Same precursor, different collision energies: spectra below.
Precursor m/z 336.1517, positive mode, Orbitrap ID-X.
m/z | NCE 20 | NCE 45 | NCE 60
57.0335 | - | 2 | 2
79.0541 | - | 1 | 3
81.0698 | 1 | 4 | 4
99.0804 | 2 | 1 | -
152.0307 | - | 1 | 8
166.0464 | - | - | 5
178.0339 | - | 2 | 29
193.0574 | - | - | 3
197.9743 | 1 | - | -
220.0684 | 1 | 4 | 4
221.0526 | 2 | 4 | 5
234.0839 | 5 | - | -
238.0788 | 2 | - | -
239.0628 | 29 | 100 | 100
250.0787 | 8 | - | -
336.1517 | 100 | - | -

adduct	[M+H]+
fragments	178.0339 C9H4F2N2+
formula	C17H19F2N3O2
smiles	Cc1cc(C(=O)NCC2CCCOC2)nn1-c1ccc(F)cc1F
